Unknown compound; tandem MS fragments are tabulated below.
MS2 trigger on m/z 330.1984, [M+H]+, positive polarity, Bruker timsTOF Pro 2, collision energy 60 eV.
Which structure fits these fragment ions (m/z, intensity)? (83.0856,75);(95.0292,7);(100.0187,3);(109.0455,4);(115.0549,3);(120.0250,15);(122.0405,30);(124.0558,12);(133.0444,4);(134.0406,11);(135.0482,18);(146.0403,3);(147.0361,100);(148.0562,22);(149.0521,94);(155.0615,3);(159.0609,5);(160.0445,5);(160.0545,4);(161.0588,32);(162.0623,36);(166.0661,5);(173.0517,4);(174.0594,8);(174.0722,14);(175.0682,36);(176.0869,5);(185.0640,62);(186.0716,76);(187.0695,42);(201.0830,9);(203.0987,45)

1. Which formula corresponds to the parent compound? C19H24FN3O
2. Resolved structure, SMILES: N#Cc1cc(F)ccc1N1CCC(NC(=O)CC2CCCC2)CC1
